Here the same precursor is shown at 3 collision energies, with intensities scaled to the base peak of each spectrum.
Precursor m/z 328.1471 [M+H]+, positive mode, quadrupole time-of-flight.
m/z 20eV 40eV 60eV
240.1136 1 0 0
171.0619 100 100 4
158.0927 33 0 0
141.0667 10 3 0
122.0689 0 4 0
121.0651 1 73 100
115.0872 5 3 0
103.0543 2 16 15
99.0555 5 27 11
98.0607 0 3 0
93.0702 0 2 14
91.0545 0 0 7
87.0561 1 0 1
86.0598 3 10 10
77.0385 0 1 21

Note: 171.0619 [C9H9F2O+] is the top peak at low CE, replaced by 121.0651 [C8H9O+] once the energy is high.
FRAGMENTS: 171.0619 C9H9F2O+, 158.0927 C6H12N3O2+, 121.0651 C8H9O+, 103.0543 C8H7+, 99.0555 C4H7N2O+, 93.0702 C7H9+, 86.0598 C4H8NO+, 77.0385 C6H5+
FORMULA: C15H19F2N3O3
SMILES: CC(NC(=O)N1CCNC(=O)CC1)c1ccc(OC(F)F)cc1
